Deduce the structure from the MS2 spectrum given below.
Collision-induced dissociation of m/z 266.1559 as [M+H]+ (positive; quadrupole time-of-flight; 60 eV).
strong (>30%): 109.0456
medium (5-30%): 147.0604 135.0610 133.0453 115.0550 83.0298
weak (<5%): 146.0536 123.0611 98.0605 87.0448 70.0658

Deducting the [M+H]+ adduct from the precursor gives 266.1559 - 1.0073 = 265.1486 Da.
Candidates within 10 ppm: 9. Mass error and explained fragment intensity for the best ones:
C8H20FN7S +0.5 ppm, 22%
C15H20FNO2 +3.1 ppm, 100%
C15H23NOS -5.3 ppm, 14%
C18H19NO +7.4 ppm, 14%
C8H17F2N7O +8.9 ppm, 41%
Anyone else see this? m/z 87.0448 fits C4H7O2+ from C15H20FNO2 but nothing from C8H17F2N7O.
We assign C15H20FNO2, which fits the MS/MS peaks best (+3.1 ppm; RDBE = 6).
Major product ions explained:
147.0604 C10H8F+, loss of C5H13NO2
135.0610 C9H8F+, loss of C6H13NO2
133.0453 C9H6F+, loss of C6H15NO2
109.0456 C7H6F+, loss of C8H15NO2; fluorobenzyl
87.0448 C4H7O2+, loss of C11H14FN
Explained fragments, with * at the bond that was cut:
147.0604 *CCC(*)Cc1cccc(F)c1
135.0610 *CC(*)Cc1cccc(F)c1
133.0453 *CC(*)Cc1cccc(F)c1
109.0456 *Cc1cccc(F)c1
Solution: 4-{2-[(3-fluorophenyl)methyl]pyrrolidin-1-yl}butanoic acid (C15H20FNO2), SMILES O=C(O)CCCN1CCCC1Cc1cccc(F)c1.
